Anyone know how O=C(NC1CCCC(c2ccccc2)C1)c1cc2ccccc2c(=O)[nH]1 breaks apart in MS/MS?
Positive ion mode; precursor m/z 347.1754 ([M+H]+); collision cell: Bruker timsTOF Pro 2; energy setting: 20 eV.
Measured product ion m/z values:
Mz 81.070 RelativeIntensity 0.052 ann C6H9+
Mz 91.055 RelativeIntensity 0.127 ann C7H7+
Mz 144.045 RelativeIntensity 0.037 ann C9H6NO+
Mz 159.118 RelativeIntensity 0.098 ann C12H15+
Mz 172.040 RelativeIntensity 0.542 ann C10H6NO2+
Mz 189.067 RelativeIntensity 1.000 ann C10H9N2O2+
Mz 347.176 RelativeIntensity 0.830 ann C22H23N2O2+
CCS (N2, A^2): 191.3
